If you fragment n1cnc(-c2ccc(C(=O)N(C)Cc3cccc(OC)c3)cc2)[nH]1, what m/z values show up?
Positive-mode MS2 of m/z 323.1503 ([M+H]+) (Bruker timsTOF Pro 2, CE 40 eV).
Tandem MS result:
large [over 30%]: 121.0654 [C8H9O+] | medium [5 to 30%]: 91.0549 [C7H7+],172.0519 [C9H6N3O+],144.0565 [C8H6N3+],77.0395 [C6H5+] | small [up to 5%]: 185.0827 [C10H9N4+],106.0419
